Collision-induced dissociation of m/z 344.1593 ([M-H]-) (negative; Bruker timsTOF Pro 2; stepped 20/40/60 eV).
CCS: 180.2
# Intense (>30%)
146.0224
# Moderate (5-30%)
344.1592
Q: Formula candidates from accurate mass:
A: C16H22F3N3O2 (+0.5 ppm), C18H26ClF2NO (-1.5 ppm), C18H23N3O4 (-6.6 ppm), C14H24FN5O2S (+9.0 ppm), C13H26F3N3O2S (-9.3 ppm); 45 CHNOPSFCl formulas within 10 ppm
Q: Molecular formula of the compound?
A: C16H22F3N3O2
Q: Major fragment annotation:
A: 146.0224 C6H3F3N-
Q: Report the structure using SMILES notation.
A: CC(C)CN1CCOC(CNC(=O)c2cccnc2C(F)(F)F)C1
Q: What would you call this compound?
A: N-{[4-(2-methylpropyl)morpholin-2-yl]methyl}-2-(trifluoromethyl)pyridine-3-carboxamide
